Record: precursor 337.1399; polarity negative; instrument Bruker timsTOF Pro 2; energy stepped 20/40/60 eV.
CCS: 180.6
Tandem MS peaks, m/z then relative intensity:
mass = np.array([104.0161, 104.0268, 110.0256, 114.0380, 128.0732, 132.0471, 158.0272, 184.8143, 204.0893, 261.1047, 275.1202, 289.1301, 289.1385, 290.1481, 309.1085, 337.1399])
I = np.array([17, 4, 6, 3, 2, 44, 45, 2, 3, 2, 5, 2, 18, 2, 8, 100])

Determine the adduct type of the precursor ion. [M-H]-
Elemental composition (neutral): C17H23FN2O2S
Molecular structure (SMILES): C1SCCC1(O)CNC(=O)NCC1(c2ccc(F)cc2)CCC1
